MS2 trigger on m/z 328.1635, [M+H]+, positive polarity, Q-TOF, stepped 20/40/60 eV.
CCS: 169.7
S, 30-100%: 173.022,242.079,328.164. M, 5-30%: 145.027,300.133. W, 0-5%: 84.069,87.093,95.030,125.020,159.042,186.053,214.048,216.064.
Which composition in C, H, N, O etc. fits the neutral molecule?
C16H20F3N3O
Structure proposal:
O=C(c1cccc(C(F)F)c1F)N1CCC(N2CCNCC2)C1
